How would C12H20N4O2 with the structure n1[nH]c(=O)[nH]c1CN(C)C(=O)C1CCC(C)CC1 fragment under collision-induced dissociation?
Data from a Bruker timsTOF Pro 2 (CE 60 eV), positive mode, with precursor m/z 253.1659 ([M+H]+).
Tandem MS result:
(67.0555, 22) (69.0700, 260) (86.0354, 1000) (97.1015, 32) (98.0348, 871) (98.0961, 33) (129.0763, 62) (153.0707, 34) (193.0726, 32)
CCS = 161.5
